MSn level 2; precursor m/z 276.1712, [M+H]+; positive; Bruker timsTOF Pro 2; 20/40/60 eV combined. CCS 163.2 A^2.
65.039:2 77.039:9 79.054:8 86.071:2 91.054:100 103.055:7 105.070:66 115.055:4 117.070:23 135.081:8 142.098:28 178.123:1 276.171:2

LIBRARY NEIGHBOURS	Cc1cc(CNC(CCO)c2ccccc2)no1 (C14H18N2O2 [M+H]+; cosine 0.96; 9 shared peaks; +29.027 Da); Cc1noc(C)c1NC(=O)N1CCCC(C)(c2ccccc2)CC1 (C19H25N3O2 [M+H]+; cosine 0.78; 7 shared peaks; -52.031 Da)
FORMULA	C15H21N3O2
FRAGMENTS	142.098 C6H12N3O+, 105.070 C8H9+, 91.054 C7H7+
DIAGNOSTIC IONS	91.054 = benzyl/tropylium; 77.039 = phenyl
GROUPS	alcohol; tertiary amine; benzene ring
SMILES	CCc1nc(CN(C)C(CCO)c2ccccc2)no1
